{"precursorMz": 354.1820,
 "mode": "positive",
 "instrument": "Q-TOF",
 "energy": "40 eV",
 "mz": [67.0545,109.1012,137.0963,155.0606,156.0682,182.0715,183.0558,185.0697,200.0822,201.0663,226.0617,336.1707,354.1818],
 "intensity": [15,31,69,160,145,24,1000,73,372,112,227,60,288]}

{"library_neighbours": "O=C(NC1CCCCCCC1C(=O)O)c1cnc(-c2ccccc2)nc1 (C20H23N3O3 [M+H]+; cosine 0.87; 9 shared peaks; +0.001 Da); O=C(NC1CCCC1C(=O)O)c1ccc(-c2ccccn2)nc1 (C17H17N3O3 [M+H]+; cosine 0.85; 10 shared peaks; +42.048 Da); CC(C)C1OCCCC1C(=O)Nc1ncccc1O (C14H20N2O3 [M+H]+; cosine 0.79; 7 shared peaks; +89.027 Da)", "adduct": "[M+H]+", "neutral_mass": "353.1739", "formula": "C20H23N3O3", "smiles": "O=C(NC1CCCCCCC1C(=O)O)c1ccc(-c2ccccn2)nc1"}
